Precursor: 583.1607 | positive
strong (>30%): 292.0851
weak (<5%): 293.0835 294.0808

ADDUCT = [2M+H]+
FORMULA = C14H14ClN3O2
INSTRUMENT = Bruker timsTOF Pro 2
COLLISION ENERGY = 20 eV
CCS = 238.2
